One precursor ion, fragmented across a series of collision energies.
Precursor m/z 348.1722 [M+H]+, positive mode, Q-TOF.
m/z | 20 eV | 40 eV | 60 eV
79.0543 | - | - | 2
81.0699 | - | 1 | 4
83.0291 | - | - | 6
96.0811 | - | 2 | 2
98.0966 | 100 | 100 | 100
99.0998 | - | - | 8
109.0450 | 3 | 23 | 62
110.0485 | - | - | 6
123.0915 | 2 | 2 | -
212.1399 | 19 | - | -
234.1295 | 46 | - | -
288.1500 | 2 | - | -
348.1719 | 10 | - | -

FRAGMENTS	234.1295 C14H17FNO+; 212.1399 C10H18N3O2+; 109.0450 C7H6F+; 98.0966 C6H12N+
FORMULA	C18H22FN3O3
SMILES	n1c(C2CCCCCN2C(=O)Cc2ccccc2F)noc1COC
